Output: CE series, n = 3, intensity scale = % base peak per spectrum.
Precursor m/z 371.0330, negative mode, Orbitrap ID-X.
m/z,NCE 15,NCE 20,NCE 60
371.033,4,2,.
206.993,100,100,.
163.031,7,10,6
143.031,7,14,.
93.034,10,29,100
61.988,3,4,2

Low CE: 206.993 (C7H5F2O3S-) most intense. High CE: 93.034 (C6H5O-) most intense.
adduct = [M-H]-
fragments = 206.993 C7H5F2O3S-; 143.031 C7H5F2O-; 93.034 C6H5O-
formula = C15H11F3N2O4S
smiles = O=C1CN(S(=O)(=O)c2ccccc2OC(F)F)c2cccc(F)c2N1
name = 4-[2-(difluoromethoxy)benzenesulfonyl]-8-fluoro-1,2,3,4-tetrahydroquinoxalin-2-one
